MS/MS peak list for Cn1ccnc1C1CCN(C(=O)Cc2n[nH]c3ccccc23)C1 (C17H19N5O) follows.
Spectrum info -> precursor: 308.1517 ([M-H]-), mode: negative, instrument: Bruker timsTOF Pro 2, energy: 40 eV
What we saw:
308.149:22,200.082:23,171.054:52,157.040:242,136.088:166,131.061:999,129.045:279,101.039:220
